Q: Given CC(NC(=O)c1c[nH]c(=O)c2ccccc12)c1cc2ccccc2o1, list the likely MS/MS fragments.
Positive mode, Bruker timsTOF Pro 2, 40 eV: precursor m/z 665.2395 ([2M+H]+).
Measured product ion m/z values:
30-100%: 145.065 [C10H9O+]	333.125 [C20H17N2O3+]. 5-30%: 189.066 [C10H9N2O2+]	172.039 [C10H6NO2+]. 0-5%: 215.085	115.055 [C9H7+].
Ion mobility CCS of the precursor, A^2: 241.3
